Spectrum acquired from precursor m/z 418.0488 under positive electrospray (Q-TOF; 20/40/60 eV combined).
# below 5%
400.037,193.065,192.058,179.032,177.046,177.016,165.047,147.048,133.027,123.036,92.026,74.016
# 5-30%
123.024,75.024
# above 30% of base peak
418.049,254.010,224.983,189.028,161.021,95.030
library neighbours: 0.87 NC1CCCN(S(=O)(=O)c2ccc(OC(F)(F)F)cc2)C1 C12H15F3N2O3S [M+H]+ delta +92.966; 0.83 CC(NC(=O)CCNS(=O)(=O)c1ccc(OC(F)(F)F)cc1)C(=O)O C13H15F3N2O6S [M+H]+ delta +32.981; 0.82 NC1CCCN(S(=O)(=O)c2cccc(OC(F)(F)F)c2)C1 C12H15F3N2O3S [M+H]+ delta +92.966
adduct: [M+H]+
candidate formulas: C16H11F4N3O4S (+2.1 ppm), C10H13F6N3O6S (-3.4 ppm), C10H12Cl2F3N9O2 (-6.7 ppm); 259 CHNOPSFCl formulas within 10 ppm
formula: C16H11F4N3O4S
precursor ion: C16H12F4N3O4S+
groups: sulfonamide, benzene ring, trifluoromethyl, aryl fluoride
smiles: O=S(=O)(NCc1noc(-c2cccc(F)c2)n1)c1ccc(OC(F)(F)F)cc1
